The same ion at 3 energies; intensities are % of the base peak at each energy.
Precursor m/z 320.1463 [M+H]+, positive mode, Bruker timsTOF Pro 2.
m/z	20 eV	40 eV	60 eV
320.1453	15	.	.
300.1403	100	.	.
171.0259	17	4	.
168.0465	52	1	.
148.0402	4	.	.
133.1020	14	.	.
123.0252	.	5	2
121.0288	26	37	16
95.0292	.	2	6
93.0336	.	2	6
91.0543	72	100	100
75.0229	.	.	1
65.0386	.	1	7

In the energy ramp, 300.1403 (C18H19FNO2+) starts as the base peak and 91.0543 (C7H7+) ends as it.
1. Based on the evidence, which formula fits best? C18H19F2NO2
2. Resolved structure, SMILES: FC(F)Oc1ccccc1C(=O)NCC(CC)c1ccccc1
